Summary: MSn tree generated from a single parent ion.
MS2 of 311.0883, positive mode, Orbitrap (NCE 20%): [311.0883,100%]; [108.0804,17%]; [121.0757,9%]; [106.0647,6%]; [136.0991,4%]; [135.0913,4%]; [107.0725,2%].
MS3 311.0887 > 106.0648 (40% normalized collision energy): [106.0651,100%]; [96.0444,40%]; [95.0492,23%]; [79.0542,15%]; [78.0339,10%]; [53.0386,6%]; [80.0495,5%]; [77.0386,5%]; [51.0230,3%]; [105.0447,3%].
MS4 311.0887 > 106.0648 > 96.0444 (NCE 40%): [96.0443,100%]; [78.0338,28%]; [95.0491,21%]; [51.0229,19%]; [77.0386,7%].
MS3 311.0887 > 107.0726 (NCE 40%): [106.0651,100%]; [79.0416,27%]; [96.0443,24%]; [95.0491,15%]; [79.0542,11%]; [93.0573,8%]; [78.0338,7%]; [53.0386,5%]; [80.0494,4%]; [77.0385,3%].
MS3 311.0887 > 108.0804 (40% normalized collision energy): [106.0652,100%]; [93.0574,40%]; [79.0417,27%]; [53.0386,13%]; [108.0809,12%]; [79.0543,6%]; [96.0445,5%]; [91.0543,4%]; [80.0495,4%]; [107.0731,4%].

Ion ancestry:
C14H19N2O2S2+ -(C7H11NO2S2)-> C7H8N+
C14H19N2O2S2+ -(C7H10NO2S2)-> C7H9N+
C14H19N2O2S2+ -(C7H9NO2S2)-> C7H10N+
Adduct	[M+H]+
Formula	C14H18N2O2S2
Smiles	Cc1cc(S(=O)(=O)N(C)C(C)c2cccnc2)sc1C
